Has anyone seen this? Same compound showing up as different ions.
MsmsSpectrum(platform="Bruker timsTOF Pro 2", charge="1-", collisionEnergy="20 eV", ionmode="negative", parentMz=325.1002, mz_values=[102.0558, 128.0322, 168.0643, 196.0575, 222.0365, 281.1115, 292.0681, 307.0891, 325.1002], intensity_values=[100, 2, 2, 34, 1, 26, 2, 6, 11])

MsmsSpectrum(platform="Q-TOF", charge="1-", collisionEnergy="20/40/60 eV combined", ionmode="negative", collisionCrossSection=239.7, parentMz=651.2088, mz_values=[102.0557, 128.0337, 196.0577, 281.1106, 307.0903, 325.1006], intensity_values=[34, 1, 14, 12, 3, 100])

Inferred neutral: 326.1075 from 325.1002 as [M-H]-, 326.1080 from 651.2088 as [2M-H]-
Question: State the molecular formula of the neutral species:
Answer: C15H16F2N2O4
Question: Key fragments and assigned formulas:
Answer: from the [2M-H]- precursor, 325.1006 C15H15F2N2O4-; 281.1106 C14H15F2N2O2-; 102.0557 C4H8NO2-
Question: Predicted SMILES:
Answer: CC(C(=O)O)N(C)C(=O)C1CCN(c2cc(F)cc(F)c2)C1=O
